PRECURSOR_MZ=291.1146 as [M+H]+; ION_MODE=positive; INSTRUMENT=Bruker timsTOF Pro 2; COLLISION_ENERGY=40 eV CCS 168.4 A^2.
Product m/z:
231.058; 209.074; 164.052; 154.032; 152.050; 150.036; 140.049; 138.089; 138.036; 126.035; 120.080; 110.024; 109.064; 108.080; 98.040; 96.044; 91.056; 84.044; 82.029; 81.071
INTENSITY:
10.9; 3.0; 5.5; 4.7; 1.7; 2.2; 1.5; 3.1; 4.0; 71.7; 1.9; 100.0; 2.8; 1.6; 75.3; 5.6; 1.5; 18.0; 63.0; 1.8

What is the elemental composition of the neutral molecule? C15H15FN2O3. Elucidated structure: Cc1cc(C(=O)Nc2ccc(F)cc2OCC2CC2)on1.
